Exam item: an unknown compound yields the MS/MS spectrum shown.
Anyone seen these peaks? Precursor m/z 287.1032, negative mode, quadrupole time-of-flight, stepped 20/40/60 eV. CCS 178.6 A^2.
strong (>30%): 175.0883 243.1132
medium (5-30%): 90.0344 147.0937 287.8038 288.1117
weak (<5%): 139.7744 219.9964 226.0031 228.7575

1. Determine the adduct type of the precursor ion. [M-H]-
2. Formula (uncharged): C15H16N2O4
3. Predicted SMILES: O=C(O)C1CC1C(=O)Nc1cccc(N2CCCC2=O)c1
4. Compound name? 2-{[3-(2-oxopyrrolidin-1-yl)phenyl]carbamoyl}cyclopropane-1-carboxylic acid
